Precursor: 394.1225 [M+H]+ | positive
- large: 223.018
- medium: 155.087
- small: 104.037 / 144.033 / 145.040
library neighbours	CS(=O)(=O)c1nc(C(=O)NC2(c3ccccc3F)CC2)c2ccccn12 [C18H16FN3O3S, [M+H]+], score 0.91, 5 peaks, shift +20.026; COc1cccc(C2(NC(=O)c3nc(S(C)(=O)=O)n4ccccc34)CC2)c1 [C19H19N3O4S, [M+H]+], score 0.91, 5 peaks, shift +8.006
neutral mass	393.1147
candidate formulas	C21H19N3O3S (+1.3 ppm), C16H20ClN7OS (+3.5 ppm), C15H22Cl2FN5O2 (+4.5 ppm), C21H22ClF2NS (+5.8 ppm), C11H20F4N5O4P (-9.4 ppm); 148 CHNOPSFCl formulas within 10 ppm
formula	C21H19N3O3S
rdbe	14
smiles	CS(=O)(=O)c1nc(C(=O)NCCc2cccc3ccccc23)c2ccccn12
instrument	Bruker timsTOF Pro 2
collision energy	40 eV
ccs	188.7
